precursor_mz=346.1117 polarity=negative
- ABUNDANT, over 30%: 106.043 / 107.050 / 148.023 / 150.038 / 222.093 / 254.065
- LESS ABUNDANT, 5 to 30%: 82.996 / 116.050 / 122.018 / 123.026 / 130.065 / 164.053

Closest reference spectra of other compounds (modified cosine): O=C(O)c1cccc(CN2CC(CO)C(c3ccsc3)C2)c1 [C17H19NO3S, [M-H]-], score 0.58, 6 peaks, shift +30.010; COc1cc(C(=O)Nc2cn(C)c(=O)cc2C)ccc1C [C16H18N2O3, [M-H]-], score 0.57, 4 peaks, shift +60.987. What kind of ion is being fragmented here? [M-H]-. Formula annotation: C18H21NO4S. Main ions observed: 254.065 C15H12NOS-, 164.053 C9H10NS-, 150.038 C8H8NS-, 148.023 C8H6NS-, 123.026 C7H7S-, 116.050 C8H6N-, 107.050 C7H7O-, 106.043 C7H6O-. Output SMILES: COc1cccc(C(C(=O)O)N2CC(CO)C(c3ccsc3)C2)c1. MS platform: Bruker timsTOF Pro 2. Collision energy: 60 eV. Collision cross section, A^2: 266.2.
